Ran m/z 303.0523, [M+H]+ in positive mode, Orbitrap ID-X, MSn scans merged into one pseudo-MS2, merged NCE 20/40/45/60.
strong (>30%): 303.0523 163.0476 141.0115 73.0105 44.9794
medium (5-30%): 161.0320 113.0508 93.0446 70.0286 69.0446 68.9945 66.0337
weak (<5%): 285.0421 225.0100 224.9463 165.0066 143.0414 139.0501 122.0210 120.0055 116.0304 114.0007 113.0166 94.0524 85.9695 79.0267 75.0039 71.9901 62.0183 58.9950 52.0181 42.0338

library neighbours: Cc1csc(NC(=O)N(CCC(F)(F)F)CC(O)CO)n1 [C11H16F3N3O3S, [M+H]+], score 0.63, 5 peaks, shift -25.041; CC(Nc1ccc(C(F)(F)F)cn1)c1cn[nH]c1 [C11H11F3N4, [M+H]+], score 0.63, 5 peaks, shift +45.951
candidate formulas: C11H9F3N4OS (+0.4 ppm), C7H15ClN4O5S (-0.5 ppm), C16H6N4O3 (+3.4 ppm), C8H16ClFN4OS2 (+4.0 ppm), C10H13F3O5S (+4.8 ppm); 33 CHNOPSFCl formulas within 5 ppm
formula: C11H9F3N4OS
fragments: 163.0476 C6H6F3N2+; 161.0320 C6H4F3N2+; 141.0115 C5H5N2OS+
smiles: Cc1nc(C(=O)Nc2ncc(C)s2)cc(C(F)(F)F)n1
name: 2-Methyl-N-(5-methyl-1,3-thiazol-2-yl)-6-(trifluoromethyl)pyrimidine-4-carboxamide
